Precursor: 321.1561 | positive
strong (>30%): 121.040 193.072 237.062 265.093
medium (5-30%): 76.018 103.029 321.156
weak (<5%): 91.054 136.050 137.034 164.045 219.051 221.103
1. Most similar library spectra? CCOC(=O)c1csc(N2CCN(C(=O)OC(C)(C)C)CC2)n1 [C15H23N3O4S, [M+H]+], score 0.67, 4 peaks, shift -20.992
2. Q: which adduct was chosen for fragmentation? [M+H]+
3. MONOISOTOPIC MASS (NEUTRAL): 320.1485
4. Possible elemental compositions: C15H20N4O4 (+1.2 ppm), C12H21FN4O5 (-2.4 ppm), C12H24ClF3N2O2 (+3.1 ppm), C17H27Cl2F (+4.5 ppm); 16 CHNOPSFCl formulas within 5 ppm
5. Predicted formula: C15H20N4O4
6. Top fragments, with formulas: 265.093 C11H13N4O4+, 237.062 C9H9N4O4+, 219.051 C9H7N4O3+, 193.072 C8H9N4O2+, 76.018 C5H2N+
7. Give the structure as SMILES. CCOc1ccc(-c2noc(CNC(=O)OC(C)(C)C)n2)cn1
8. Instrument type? Orbitrap ID-X, MSn scans merged into one pseudo-MS2
9. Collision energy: merged NCE 20/30/40/60
